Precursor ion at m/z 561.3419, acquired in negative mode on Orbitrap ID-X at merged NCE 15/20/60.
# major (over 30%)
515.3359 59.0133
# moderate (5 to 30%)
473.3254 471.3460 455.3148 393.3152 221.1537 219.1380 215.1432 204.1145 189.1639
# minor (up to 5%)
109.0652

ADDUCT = [M+HCOO]-
NEUTRAL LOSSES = CH2O2 (formic acid from the adduct) to 515.3359
FORMULA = C31H48O6
SMILES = CC(=O)OC1CC2(C)C(CC(O)C3C4(C)CCC(O)C(C)C4CCC32C)C1=C(CCC=C(C)C)C(=O)O
NAME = fusidic acid
REPORTED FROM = Escherichia coli
